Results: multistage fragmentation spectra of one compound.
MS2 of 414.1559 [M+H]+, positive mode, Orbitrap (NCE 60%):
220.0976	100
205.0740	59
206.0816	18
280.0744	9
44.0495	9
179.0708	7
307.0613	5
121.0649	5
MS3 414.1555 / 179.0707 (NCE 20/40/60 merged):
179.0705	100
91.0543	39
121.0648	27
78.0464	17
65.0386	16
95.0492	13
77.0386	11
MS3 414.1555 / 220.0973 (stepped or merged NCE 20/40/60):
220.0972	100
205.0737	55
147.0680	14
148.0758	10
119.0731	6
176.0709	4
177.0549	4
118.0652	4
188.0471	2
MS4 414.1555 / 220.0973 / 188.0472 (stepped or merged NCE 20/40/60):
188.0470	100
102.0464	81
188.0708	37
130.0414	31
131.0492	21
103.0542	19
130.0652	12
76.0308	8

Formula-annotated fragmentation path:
C22H24NO7+, minus C12H13NO4 gives C10H11O3+
C22H24NO7+, minus C10H10O4 gives C12H14NO3+, minus CH6N gives C11H8O3+
formula	C22H23NO7
name	noscapine
smiles	COc1ccc2c(c1OC)C(=O)OC2C1c2c(cc3c(c2OC)OCO3)CCN1C
reported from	Papaver somniferum, Papaver rhoeas, Papaver guerlekense and others
